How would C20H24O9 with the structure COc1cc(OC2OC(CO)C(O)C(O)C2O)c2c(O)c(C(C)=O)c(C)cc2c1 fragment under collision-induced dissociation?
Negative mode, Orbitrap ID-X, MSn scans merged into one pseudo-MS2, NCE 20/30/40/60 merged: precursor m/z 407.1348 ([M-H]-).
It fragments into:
245.0816   100 C14H13O4-, 230.0581   83 C13H10O4-, 215.0347   51, 202.0635   3 C12H10O3-, 187.0401   10, 171.0452   2 C11H7O2-, 159.0451   39, 143.0503   4
131.0503   36, 103.0554   2
